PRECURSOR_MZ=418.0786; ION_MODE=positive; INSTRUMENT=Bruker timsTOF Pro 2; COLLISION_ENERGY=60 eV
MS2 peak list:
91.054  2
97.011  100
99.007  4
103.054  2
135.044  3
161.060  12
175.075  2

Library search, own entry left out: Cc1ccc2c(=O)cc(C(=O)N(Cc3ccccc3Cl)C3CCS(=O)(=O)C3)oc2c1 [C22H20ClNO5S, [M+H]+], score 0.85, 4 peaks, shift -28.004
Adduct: [M+H]+
Assigned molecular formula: C20H19NO5S2
Major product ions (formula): 161.060 C10H9O2+; 97.011 C5H5S+
Compound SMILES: Cc1ccc2c(=O)cc(C(=O)N(Cc3cccs3)C3CCS(=O)(=O)C3)oc2c1
